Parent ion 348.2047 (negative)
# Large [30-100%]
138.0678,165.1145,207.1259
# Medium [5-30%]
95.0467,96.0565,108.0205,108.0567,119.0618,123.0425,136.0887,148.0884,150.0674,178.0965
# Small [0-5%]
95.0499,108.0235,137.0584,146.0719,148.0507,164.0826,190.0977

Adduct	[M-H]-
Neutral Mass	349.2114
Formula	C17H27N5O3
Groups	amide; piperidine; pyrazole
Smiles	CC(=O)Nc1c[nH]nc1C1CCCN(C(=O)CNC(=O)C(C)(C)C)C1
Instrument	Bruker timsTOF Pro 2
Collision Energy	60 eV
Ccs	184.6
